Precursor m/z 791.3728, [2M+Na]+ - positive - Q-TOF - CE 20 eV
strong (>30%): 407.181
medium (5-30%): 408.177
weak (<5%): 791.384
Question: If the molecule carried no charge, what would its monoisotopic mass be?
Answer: 384.1910
Question: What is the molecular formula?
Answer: C19H24N6O3
